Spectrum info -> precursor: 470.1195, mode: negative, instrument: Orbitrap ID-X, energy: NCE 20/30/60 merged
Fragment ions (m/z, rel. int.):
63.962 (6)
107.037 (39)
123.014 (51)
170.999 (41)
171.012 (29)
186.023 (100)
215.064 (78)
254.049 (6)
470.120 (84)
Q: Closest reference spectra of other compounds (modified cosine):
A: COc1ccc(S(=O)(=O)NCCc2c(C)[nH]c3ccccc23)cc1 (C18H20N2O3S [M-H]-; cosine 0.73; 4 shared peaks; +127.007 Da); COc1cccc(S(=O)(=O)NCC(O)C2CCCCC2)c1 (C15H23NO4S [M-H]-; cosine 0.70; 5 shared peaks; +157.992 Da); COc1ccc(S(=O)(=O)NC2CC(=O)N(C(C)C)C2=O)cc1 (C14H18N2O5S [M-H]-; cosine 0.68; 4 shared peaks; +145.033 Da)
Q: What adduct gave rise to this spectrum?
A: [M-H]-
Q: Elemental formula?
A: C23H25N3O4S2
Q: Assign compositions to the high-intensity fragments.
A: 215.064 C12H11N2S-, 186.023 C7H8NO3S-, 171.012 C7H7O3S-, 170.999 C6H5NO3S-, 123.014 C6H5NS-
Q: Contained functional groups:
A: amide, methoxy, aniline nitrogen, sulfonamide, benzene ring
Q: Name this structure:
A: BI-6C9
Q: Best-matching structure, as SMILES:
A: COc1ccc(S(=O)(=O)NCCCC(=O)Nc2ccc(Sc3ccc(N)cc3)cc2)cc1
